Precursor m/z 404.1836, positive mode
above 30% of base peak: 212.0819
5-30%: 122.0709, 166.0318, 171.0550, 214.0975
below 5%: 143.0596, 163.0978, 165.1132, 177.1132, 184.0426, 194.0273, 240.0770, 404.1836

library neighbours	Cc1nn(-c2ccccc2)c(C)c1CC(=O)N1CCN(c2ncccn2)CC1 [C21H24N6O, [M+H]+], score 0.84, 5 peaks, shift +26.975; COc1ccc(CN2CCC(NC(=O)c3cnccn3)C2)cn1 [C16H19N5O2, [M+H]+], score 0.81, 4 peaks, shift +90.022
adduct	[M+H]+
neutral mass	403.1757
formula	C21H21N7O2
name	2-[6-(5-METHYL-1,3,4-OXADIAZOL-2-YL)-1H-INDOL-1-YL]-1-[4-(PYRIMIDIN-2-YL)PIPERAZIN-1-YL]ETHAN-1-ONE
smiles	c1cc(-c2nnc(C)o2)cc2c1ccn2CC(=O)N1CCN(c2ncccn2)CC1
instrument	Orbitrap ID-X
collision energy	45% (normalized)
